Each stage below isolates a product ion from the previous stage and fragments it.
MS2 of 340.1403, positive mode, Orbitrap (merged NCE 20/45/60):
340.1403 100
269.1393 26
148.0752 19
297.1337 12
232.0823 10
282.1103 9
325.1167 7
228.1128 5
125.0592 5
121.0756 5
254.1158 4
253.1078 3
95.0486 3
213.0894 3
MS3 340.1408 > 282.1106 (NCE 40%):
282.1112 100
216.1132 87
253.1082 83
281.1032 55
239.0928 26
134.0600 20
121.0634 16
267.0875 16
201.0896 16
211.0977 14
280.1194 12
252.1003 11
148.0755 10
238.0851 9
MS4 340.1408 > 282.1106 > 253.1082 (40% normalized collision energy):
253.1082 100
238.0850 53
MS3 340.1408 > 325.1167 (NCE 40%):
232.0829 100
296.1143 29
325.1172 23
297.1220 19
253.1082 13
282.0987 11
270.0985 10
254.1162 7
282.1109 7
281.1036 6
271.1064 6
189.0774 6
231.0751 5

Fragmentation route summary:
C17H18N5O3+ -(CH3)-> C16H15N5O3+
Precursor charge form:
[M+H]+
Empirical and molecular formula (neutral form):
C17H17N5O3
Resolved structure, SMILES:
COc1cccc(-n2c(C)c(C)n3c4c(=O)[nH]c(=O)n(C)c4nc23)c1
